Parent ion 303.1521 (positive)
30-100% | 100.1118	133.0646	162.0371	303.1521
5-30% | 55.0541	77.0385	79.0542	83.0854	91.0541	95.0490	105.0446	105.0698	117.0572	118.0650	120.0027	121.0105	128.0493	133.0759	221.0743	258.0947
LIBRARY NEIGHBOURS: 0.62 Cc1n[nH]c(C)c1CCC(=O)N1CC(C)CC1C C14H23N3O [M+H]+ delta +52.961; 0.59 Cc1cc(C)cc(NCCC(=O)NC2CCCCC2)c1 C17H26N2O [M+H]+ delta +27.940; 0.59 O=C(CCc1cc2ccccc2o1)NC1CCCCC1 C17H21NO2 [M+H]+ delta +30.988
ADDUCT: [M+H]+
CANDIDATE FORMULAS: C7H20F2N8OS (-0.2 ppm), C17H22N2OS (-1.5 ppm), C11H25Cl2FN4 (+2.6 ppm), C19H23ClO (+3.6 ppm); 16 CHNOPSFCl formulas within 5 ppm
FORMULA: C17H22N2OS
FRAGMENTS: 162.0371 C9H8NS+; 100.1118 C6H14N+; 95.0490 C6H7O+
DIAGNOSTIC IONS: 77.0385 = phenyl
SMILES: Cn1cc(SCC(=O)NC2CCCCC2)c2ccccc21
INSTRUMENT: Orbitrap ID-X, MSn scans merged into one pseudo-MS2
COLLISION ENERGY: stepped or merged NCE 15/20/30/40/60
